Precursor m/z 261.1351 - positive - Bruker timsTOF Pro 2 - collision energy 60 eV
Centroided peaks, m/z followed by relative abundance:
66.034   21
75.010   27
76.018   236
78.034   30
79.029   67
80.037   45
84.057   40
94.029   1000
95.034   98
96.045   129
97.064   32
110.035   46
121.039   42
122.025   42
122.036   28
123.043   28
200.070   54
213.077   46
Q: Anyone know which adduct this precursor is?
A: [M+H]+
Q: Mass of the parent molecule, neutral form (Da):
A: 260.1273
Q: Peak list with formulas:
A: 110.035 C4H4N3O+, 96.045 C5H6NO+, 94.029 C5H4NO+, 79.029 C4H3N2+, 76.018 C5H2N+
Q: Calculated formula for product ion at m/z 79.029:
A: C4H3N2+
Q: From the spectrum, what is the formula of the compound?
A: C13H16N4O2
Q: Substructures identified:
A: amide; phenol; pyridine; pyrazole
Q: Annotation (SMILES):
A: CCCCc1cc(NC(=O)c2cncc(O)c2)[nH]n1
Q: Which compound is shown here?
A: N-(3-butyl-1H-pyrazol-5-yl)-5-hydroxypyridine-3-carboxamide
